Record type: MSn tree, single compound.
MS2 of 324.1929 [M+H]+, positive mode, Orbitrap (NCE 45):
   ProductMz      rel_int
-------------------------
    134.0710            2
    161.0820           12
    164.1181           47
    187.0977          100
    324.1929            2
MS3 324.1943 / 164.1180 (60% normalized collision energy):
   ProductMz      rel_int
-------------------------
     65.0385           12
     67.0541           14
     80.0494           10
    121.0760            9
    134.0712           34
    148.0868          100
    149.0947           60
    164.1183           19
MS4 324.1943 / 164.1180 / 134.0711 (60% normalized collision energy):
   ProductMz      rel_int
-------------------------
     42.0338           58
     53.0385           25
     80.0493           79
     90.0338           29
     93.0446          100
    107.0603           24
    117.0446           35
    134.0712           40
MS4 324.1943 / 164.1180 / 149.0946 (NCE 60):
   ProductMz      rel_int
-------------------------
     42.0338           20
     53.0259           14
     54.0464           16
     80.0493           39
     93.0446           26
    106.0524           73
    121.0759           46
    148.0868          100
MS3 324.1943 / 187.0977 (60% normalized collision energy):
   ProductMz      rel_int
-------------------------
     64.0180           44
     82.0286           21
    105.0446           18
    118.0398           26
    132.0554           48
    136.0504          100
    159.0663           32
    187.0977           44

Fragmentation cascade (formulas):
C17H22N7+, minus C8H8N4 gives C9H14N3+, minus C2H6 gives C7H8N3+
C17H22N7+, minus C8H8N4 gives C9H14N3+, minus CH3 gives C8H11N3+
C17H22N7+, minus C7H11N3 gives C10H11N4+
Formula: C17H21N7
Smiles: CCc1c(C)ncnc1N1CCN(c2nccn3nccc23)CC1
